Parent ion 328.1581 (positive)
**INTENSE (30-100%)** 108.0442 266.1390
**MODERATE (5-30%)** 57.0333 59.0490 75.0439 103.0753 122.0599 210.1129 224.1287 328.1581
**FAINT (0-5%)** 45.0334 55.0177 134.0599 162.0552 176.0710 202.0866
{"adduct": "[M]+", "formula": "C16H26NO4S+", "fragments": "266.1390 C14H20NO4+; 224.1287 C12H18NO3+; 122.0599 C7H8NO+; 108.0442 C6H6NO+; 103.0753 C5H11O2+; 75.0439 C3H7O2+; 59.0490 C3H7O+; 57.0333 C3H5O+", "name": "Suplatast", "smiles": "CCOCC(O)COc1ccc(NC(=O)CC[S+](C)C)cc1", "instrument": "Orbitrap ID-X", "collision_energy": "NCE 20/30/60 merged"}
